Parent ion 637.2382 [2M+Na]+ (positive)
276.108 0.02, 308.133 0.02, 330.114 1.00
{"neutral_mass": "307.1242", "formula": "C16H21NO3S", "fragments": "330.114 C16H21NNaO3S+", "instrument": "Bruker timsTOF Pro 2", "collision_energy": "20/40/60 eV combined", "ccs": "235.2"}
